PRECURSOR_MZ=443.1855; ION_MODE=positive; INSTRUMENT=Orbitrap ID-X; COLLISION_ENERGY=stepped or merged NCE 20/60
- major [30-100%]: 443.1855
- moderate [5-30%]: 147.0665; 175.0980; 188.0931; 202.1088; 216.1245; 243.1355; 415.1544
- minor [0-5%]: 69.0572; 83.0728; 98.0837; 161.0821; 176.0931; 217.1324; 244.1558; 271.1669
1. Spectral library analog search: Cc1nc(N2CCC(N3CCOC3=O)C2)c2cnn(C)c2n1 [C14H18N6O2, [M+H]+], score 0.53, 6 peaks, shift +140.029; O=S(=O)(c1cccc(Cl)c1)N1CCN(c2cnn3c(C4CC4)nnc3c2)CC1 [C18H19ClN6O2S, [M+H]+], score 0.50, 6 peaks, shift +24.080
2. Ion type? [M+H]+
3. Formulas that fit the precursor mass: C22H19FN10 (+0.9 ppm), C26H28F2O2S (+0.9 ppm), C21H26N6O3S (-1.1 ppm), C22H32Cl2N2O3 (-1.8 ppm), C12H26F4N6O7 (-3.8 ppm); 101 CHNOPSFCl formulas within 5 ppm
4. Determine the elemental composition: C21H26N6O3S
5. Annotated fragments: 415.1544 C19H23N6O3S+; 243.1355 C12H15N6+; 147.0665 C7H7N4+
6. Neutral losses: C2H4 (ethylene) to 415.1544
7. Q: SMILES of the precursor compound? COc1ccccc1S(=O)(=O)N1CCCN(c2ccc3nnc(C4CCC4)n3n2)CC1
